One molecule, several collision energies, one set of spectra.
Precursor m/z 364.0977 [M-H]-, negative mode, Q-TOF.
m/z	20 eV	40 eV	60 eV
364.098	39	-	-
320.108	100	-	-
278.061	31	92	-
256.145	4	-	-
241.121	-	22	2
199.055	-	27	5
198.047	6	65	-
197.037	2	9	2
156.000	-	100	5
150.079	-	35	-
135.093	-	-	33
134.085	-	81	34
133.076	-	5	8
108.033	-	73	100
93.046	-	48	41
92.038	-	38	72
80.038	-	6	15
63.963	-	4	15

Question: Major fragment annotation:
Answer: 320.108 C15H18N3O3S-, 278.061 C12H12N3O3S-, 198.047 C8H10N2O2S-, 156.000 C5H4N2O2S-, 135.093 C8H11N2-, 134.085 C8H10N2-, 93.046 C5H5N2-, 92.038 C5H4N2-
Question: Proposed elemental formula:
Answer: C16H19N3O5S
Question: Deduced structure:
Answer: C1(C)CCCc2nc(S(=O)(=O)Nc3ccc(OC)c(C(=O)O)c3)cn21
Question: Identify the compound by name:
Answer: 2-methoxy-5-{5-methyl-5H,6H,7H,8H-imidazo[1,2-a]pyridine-2-sulfonamido}benzoic acid
